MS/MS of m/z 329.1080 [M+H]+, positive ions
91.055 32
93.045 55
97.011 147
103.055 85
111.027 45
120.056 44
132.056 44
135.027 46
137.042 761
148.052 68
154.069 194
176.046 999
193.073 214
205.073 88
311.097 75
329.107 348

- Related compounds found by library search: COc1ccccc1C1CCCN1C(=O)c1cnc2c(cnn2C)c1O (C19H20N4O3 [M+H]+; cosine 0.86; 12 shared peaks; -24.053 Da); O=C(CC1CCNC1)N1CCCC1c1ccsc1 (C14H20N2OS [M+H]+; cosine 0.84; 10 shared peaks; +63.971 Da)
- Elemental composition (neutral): C16H16N4O2S
- Elemental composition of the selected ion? C16H17N4O2S+
- Major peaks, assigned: 193.073 C8H9N4O2+; 176.046 C8H6N3O2+; 154.069 C8H12NS+; 137.042 C8H9S+; 97.011 C5H5S+
- Identify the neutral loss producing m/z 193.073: C8H8S
- Any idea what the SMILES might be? Cn1ncc2c(O)c(C(=O)N3CCCC3c3cccs3)cnc21
- Instrument: Bruker timsTOF Pro 2
- Energy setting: stepped 20/40/60 eV
